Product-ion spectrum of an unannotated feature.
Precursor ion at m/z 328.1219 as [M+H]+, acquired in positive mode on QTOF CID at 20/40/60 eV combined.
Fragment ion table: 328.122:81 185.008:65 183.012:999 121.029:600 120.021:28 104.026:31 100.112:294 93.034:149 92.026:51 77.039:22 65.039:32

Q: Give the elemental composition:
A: C15H21NO5S
Q: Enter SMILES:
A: CC(C)(C)CN(CC(=O)O)C(=O)c1ccc(S(C)(=O)=O)cc1
